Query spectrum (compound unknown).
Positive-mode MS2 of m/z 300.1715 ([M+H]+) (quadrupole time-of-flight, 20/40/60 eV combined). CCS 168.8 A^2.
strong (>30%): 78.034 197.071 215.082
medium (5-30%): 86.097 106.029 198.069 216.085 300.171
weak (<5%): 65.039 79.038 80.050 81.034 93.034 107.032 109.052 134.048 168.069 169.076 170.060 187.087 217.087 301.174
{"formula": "C17H21N3O2", "smiles": "O=C(NCC(c1ccco1)N1CCCCC1)c1ccccn1"}
